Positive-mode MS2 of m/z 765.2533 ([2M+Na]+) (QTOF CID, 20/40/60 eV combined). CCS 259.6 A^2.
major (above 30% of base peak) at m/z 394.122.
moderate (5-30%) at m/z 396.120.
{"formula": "C16H22FN3O4S", "rdbe": "7"}
